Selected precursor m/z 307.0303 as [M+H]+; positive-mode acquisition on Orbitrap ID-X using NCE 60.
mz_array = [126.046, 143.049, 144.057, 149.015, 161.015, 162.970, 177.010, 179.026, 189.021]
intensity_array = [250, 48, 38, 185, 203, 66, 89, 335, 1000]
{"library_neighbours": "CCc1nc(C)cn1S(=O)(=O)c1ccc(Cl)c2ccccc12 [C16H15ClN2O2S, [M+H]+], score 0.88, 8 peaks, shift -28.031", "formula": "C14H11ClN2O2S", "smiles": "Cc1ccn(S(=O)(=O)c2ccc(Cl)c3ccccc23)n1"}
